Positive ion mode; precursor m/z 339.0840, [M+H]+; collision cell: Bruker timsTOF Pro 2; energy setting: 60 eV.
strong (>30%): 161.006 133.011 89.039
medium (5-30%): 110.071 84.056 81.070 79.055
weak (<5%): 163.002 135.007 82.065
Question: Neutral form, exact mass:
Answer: 338.0759
Question: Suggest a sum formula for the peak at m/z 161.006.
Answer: C9H5OS+
Question: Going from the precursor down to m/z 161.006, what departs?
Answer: C6H14N2O2S
Question: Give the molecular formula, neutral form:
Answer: C15H18N2O3S2
Question: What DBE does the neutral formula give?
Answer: 8
Question: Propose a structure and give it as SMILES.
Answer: NS(=O)(=O)CC1CCN(C(=O)c2cc3ccccc3s2)CC1
